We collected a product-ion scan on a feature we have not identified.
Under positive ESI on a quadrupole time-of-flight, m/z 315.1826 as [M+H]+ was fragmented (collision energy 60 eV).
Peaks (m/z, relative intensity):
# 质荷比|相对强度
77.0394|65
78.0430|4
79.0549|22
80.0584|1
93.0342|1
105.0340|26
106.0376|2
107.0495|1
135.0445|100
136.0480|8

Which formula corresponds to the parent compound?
C17H22N4O2
Inferred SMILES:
Cc1nc(C)n(CC2CCCN2Cc2cccc3c2OCO3)n1
